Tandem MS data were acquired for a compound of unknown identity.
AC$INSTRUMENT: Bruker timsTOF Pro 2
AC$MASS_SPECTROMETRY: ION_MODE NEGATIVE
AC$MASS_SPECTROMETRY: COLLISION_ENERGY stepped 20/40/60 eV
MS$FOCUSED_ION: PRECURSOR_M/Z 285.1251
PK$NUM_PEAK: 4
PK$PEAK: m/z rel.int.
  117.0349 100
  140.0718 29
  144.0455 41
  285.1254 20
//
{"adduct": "[M-H]-", "formula": "C16H18N2O3", "groups": "amide, alcohol, benzene ring", "smiles": "CC(CO)(NC(=O)c1ocnc1-c1ccccc1)C1CC1"}
